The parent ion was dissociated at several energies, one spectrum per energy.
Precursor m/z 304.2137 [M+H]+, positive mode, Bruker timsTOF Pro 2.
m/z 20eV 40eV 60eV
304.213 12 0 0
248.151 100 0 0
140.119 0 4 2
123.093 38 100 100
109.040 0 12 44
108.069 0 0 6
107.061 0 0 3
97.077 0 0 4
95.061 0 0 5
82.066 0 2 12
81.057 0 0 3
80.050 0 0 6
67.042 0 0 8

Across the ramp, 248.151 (C12H18N5O+) is the base peak at the low end and 123.093 (C7H11N2+) at the high end.
Question: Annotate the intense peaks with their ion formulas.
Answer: 248.151 C12H18N5O+; 123.093 C7H11N2+; 109.040 C5H5N2O+
Question: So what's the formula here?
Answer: C16H25N5O
Question: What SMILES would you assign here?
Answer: Cc1n[nH]c(C)c1CCNC(=O)c1cc(C)n(C(C)(C)C)n1
